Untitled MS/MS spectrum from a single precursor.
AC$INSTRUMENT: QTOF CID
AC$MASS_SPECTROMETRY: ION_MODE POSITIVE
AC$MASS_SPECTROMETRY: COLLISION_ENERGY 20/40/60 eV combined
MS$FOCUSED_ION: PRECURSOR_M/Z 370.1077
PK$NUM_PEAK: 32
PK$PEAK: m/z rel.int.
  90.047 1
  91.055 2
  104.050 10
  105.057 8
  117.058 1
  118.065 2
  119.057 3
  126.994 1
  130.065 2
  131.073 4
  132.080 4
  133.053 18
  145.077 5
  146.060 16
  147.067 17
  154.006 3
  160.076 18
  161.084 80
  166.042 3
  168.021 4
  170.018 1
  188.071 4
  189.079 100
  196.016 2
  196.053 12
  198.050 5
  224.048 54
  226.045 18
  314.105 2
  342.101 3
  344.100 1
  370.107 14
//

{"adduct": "[M+H]+", "formula": "C18H16ClN5O2", "groups": "amide, benzene ring, aryl chloride", "smiles": "CC(C(=O)N1CCOc2ccc(Cl)cc21)n1nnc(-c2ccccc2)n1"}
